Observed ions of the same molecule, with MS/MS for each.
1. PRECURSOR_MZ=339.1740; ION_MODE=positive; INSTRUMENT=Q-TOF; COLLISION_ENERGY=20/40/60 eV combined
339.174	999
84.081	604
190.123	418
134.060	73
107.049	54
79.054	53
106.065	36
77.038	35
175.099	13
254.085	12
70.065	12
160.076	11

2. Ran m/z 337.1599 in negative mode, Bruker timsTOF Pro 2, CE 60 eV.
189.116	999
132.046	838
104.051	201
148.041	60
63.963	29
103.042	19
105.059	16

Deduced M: 338.1667 from 339.1740 as [M+H]+; 338.1672 from 337.1599 as [M-H]-.
Q: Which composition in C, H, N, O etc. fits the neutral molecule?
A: C17H26N2O3S
Q: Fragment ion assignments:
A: from the [M+H]+ precursor, 190.123 C12H16NO+, 134.060 C8H8NO+, 106.065 C7H8N+, 84.081 C5H10N+, 77.038 C6H5+
Q: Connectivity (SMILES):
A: Cc1ccc(NC(=O)C(C)(C)C)cc1S(=O)(=O)N1CCCCC1
